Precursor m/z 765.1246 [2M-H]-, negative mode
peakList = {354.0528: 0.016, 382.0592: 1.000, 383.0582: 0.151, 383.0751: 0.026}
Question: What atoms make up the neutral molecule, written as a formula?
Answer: C15H12F3N5O2S
Question: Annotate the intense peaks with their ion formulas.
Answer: 382.0592 C15H11F3N5O2S-
Question: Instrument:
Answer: Bruker timsTOF Pro 2
Question: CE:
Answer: 20 eV
Question: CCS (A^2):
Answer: 256.8
